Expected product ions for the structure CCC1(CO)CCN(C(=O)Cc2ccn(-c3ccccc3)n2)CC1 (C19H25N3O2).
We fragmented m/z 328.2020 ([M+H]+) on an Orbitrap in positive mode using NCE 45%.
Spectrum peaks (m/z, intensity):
  44.0495: 0.052 <C2H6N+>
  55.0542: 0.048 <C4H7+>
  70.0650: 0.058 <C4H8N+>
  84.0806: 0.131 <C5H10N+>
  126.1275: 0.418 <C8H16N+>
  144.1381: 1.000 <C8H18NO+>
  157.0758: 0.915 <C10H9N2+>
  185.0709: 0.045 <C11H9N2O+>
